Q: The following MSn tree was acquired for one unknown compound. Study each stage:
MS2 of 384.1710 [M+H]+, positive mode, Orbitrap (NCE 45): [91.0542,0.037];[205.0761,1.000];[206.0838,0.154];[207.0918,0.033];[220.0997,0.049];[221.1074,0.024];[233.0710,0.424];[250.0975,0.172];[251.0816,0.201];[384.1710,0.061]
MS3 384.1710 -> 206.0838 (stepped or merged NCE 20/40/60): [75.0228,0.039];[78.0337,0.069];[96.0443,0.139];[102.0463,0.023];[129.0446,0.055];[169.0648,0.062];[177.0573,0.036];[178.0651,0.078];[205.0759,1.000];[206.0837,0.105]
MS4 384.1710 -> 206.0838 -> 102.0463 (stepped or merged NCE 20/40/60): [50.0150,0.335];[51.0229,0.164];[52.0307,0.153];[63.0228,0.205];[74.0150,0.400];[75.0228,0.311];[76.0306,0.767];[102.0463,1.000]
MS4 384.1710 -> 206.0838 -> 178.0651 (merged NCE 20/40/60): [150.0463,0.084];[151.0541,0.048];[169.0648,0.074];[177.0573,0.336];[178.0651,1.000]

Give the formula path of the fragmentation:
C24H22N3O2+ -(C10H12NO2)-> C14H10N2+ -(C6H4N2)-> C8H6+
C24H22N3O2+ -(C10H12NO2)-> C14H10N2+ -(CH2N)-> C13H8N+
- Predicted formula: C24H21N3O2
- Candidate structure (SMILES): O=C(NC(CO)Cc1ccccc1)c1cc(-c2ccccn2)nc2ccccc12
